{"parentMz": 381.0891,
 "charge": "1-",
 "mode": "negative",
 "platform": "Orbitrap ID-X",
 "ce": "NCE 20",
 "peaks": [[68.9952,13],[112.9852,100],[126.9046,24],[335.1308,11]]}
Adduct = [M+Cl]-
Formula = C17H19ClN4O2
